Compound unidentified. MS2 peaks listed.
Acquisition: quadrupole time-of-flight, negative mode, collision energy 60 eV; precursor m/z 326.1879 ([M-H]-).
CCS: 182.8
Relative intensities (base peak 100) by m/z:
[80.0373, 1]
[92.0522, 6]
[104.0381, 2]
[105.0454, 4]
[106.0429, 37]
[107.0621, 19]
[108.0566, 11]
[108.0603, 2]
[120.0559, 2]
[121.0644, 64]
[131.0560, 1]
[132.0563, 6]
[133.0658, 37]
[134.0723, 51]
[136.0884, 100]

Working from [M-H]-: M = 326.1879 + 1.0073 = 327.1952 Da.
formula_candidates=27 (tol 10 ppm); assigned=C19H25N3O2; error=+1.5 ppm; rdbe=9
Fragment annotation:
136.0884 C7H10N3-, loss of C12H14O2
134.0723 C7H8N3-, loss of C12H16O2
133.0658 C9H9O-, loss of C10H15N3O
132.0563 C7H6N3-, loss of C12H18O2
121.0644 C8H9O-, loss of C11H15N3O
108.0566 C5H6N3-, loss of C14H18O2
107.0621 C6H7N2-, loss of C13H17NO2
106.0429 C5H4N3-, loss of C14H20O2
92.0522 C6H6N-, loss of C13H18N2O2
Interpreted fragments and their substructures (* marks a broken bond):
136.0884 *Nc1c2c(nn1C)CCC2
134.0723 *Nc1c2c(nn1C)CCC2
121.0644 *Cc1cccc(OC)c1
107.0621 *c1c2c(nn1*)CCC2
Answer: C19H25N3O2, COc1cccc(CC(C)CC(=O)Nc2c3c(nn2C)CCC3)c1
